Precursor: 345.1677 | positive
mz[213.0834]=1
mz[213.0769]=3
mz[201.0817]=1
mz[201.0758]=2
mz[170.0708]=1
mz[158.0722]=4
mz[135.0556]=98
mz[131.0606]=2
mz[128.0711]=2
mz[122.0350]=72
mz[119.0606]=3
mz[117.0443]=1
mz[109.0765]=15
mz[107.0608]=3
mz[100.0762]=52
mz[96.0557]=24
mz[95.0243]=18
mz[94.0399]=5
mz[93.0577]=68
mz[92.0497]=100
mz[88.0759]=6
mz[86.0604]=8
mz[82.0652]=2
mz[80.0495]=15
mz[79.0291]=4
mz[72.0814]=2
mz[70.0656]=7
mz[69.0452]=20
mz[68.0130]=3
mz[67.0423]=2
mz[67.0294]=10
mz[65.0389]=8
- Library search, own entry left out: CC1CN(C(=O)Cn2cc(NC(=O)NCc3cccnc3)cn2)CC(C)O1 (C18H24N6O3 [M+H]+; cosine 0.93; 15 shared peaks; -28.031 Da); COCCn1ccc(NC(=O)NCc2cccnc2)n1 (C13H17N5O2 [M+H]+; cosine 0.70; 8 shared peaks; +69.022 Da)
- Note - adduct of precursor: [M+H]+
- Which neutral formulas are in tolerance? C16H20N6O3 (+2.1 ppm), C10H22F2N6O5 (-4.5 ppm), C16H23ClF2N4 (+7.2 ppm), C24H21FO (+8.1 ppm); 58 CHNOPSFCl formulas within 10 ppm
- Determine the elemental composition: C16H20N6O3
- Identify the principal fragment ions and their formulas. 135.0556 C7H7N2O+, 122.0350 C5H4N3O+, 100.0762 C5H10NO+, 96.0557 C4H6N3+, 95.0243 C4H3N2O+, 93.0577 C6H7N+, 92.0497 C6H6N+, 69.0452 C3H5N2+
- Give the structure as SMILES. N(C(=O)NCc1cccnc1)c1cnn(CC(=O)N2CCOCC2)c1
- Instrument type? Bruker timsTOF Pro 2
- Energy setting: 60 eV
- Collision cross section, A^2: 180.9
